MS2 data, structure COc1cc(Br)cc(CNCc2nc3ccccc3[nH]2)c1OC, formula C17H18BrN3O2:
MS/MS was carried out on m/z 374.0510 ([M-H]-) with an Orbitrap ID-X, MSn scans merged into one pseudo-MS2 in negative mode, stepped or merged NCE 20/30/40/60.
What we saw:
78.9184, 48 / 130.0531, 24 / 131.0609, 100 / 158.0716, 12 / 199.9469, 12 / 213.9260, 3
374.0488, 17
